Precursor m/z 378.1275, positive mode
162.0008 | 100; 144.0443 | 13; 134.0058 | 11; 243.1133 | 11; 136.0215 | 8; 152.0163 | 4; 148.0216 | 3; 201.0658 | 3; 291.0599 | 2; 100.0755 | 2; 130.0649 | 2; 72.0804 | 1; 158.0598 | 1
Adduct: [M+H]+
Candidate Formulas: C15H24ClF4NOS (-0.3 ppm), C21H19N3O2S (+1.1 ppm), C19H21FNO4P (+2.7 ppm); 59 CHNOPSFCl formulas within 5 ppm
Formula: C21H19N3O2S
Smiles: c1cccc2c(C(=O)c3cc4cccnc4s3)cn(CC(=O)NC(C)C)c12
Instrument: Orbitrap ID-X
Collision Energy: NCE 60%
